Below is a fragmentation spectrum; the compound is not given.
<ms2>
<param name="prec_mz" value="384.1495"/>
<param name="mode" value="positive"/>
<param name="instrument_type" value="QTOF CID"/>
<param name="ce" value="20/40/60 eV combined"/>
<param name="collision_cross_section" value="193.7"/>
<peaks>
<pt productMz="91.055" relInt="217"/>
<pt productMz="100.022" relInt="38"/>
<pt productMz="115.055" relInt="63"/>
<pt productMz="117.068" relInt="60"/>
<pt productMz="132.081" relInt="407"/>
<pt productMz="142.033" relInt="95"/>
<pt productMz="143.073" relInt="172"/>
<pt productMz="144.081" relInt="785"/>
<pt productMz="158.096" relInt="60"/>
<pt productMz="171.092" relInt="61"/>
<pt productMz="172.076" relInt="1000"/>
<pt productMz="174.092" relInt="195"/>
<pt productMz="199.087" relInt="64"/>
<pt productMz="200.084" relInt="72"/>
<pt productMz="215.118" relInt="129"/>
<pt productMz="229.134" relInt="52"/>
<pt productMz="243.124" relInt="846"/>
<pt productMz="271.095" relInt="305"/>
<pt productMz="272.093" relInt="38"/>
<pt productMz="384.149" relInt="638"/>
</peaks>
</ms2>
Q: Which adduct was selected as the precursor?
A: [M+H]+
Q: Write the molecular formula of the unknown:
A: C19H21N5O2S
Q: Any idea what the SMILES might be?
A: Cc1ccc(-n2nnc(C(=O)N3CCOCC3c3nc(C)cs3)c2C)cc1
